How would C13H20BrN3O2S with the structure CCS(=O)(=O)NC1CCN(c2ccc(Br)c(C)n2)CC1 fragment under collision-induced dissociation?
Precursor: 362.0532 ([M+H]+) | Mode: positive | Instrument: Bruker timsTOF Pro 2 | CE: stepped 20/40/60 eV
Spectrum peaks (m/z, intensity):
ms2 = {142.949: 7, 145.077: (10, "C9H9N2+"), 169.960: (21, "C6H5BrN+"), 198.987: (100, "C7H8BrN2+"), 225.003: (16, "C9H10BrN2+"), 251.018: (3, "C11H12BrN2+"), 253.035: (34, "C11H14BrN2+"), 362.053: (91, "C13H21BrN3O2S+")}
Ion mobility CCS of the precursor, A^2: 167.2
